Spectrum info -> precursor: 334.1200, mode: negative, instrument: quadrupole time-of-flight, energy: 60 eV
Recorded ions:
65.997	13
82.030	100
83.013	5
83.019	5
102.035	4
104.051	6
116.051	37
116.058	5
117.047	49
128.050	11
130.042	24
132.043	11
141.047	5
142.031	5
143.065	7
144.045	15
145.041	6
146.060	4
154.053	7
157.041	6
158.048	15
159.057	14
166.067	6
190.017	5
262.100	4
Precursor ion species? [M-H]-
Neutral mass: 335.1270
Which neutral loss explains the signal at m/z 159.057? C10H9NO2
Q: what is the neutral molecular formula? C19H17N3O3
How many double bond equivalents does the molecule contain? 13
What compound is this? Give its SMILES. Cc1onc(-c2ccccn2)c1C(=O)NC1c2ccccc2CC1O
State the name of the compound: N-[(1S,2R)-2-hydroxy-2,3-dihydro-1H-inden-1-yl]-5-methyl-3-(pyridin-2-yl)-1,2-oxazole-4-carboxamide
